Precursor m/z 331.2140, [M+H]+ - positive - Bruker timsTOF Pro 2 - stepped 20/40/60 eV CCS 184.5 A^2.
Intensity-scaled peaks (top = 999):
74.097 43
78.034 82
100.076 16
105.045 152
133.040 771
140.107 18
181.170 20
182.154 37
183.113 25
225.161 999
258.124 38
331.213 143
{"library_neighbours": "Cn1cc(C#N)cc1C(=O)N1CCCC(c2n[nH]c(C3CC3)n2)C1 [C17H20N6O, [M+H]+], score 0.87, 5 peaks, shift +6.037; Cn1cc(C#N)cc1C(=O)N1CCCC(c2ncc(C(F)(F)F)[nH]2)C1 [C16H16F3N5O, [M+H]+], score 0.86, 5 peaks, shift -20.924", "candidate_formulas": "C9H28FN8O2P (+3.1 ppm), C18H26N4O2 (+3.5 ppm), C11H23FN10O (+8.1 ppm), C23H26N2 (-8.7 ppm); 19 CHNOPSFCl formulas within 10 ppm", "formula": "C18H26N4O2", "smiles": "C(=O)(c1cc(C#N)cn1C)N1CCC(CC(=O)N(C)C(C)C)CC1"}
